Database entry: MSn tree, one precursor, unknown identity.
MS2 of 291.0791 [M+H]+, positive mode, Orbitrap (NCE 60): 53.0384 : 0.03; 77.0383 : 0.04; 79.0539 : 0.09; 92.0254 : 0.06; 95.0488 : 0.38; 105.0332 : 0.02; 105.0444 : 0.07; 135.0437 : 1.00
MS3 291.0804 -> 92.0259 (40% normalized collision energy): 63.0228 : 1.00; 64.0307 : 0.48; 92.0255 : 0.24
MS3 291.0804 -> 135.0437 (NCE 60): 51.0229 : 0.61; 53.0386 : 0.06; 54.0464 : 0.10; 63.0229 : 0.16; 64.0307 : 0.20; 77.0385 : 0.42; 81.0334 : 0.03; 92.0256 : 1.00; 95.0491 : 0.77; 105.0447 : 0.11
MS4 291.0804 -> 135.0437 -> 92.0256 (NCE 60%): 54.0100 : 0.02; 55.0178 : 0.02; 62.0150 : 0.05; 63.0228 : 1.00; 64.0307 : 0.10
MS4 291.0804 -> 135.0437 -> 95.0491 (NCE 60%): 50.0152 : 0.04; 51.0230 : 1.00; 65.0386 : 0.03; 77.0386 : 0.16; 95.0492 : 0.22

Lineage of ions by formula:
C14H15N2O3S+ -(C8H11N2O2S)-> C6H4O+
C14H15N2O3S+ -(C6H8N2OS)-> C8H7O2+ -(C2H3O)-> C6H4O+
C14H15N2O3S+ -(C6H8N2OS)-> C8H7O2+ -(C2O)-> C6H7O+
Neutral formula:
C14H14N2O3S
Give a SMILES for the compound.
COc1ccccc1C(=O)Nc1nc2c(s1)COCC2
